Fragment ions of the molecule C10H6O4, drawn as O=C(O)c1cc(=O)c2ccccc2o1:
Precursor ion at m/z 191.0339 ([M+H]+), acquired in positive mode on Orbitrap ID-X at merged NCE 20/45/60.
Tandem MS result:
51.023 = 60, 77.038 = 89 [C6H5+], 91.054 = 124, 95.049 = 400,
121.028 = 38, 147.044 = 118 [C9H7O2+], 191.034 = 999 [C10H7O4+]
